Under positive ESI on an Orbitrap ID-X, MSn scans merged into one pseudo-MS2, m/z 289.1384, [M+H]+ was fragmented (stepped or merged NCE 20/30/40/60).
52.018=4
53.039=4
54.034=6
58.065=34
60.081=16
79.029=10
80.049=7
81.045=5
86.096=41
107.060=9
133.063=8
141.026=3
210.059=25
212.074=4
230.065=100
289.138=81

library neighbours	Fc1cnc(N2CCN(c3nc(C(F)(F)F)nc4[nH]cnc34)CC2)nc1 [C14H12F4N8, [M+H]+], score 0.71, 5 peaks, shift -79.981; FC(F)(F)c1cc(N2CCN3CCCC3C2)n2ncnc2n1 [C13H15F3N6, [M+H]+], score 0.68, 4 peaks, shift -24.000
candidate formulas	C11H15F3N6 (+0.3 ppm), C21H17F (-1.1 ppm), C12H20N2O6 (-3.5 ppm); 14 CHNOPSFCl formulas within 5 ppm
formula	C11H15F3N6
smiles	CCN(C)CCNc1ccc2nnc(C(F)(F)F)n2n1
